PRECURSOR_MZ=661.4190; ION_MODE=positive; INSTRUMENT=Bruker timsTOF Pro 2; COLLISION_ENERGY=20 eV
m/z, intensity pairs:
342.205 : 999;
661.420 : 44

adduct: [2M+Na]+
formula: C19H29NO3
